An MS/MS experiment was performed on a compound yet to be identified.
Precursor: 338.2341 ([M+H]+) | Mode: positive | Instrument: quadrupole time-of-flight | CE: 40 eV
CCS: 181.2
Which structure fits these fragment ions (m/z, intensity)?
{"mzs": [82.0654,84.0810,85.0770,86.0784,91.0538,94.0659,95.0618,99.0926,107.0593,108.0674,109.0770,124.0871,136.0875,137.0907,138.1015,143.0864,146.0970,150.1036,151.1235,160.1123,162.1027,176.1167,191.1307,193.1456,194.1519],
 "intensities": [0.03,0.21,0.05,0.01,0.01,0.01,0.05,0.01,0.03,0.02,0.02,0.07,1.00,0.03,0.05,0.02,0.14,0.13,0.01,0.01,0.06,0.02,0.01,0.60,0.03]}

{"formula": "C20H27N5", "smiles": "CN1CCN(c2ncc(CN3CCCC3c3ccccc3)cn2)CC1"}
